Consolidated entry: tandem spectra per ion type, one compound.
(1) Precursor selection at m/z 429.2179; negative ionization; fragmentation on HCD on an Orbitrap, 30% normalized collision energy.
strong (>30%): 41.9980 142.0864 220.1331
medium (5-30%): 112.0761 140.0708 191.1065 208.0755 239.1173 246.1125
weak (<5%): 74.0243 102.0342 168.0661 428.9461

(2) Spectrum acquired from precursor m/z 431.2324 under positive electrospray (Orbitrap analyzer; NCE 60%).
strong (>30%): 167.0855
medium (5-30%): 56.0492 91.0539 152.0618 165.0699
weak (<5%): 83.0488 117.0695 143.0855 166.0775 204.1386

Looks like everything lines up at 430.2252 from 429.2179 as [M-H]-; 430.2251 from 431.2324 as [M+H]+ neutral.
1. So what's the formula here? C27H30N2O3
2. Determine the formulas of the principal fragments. from the [M+H]+ precursor, 167.0855 C13H11+; 165.0699 C13H9+; 152.0618 C12H8+; 91.0539 C7H7+; 83.0488 C5H7O+
3. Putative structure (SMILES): O=C(NCC(O)(c1ccccc1)C1CCOCC1)NC(c1ccccc1)c1ccccc1
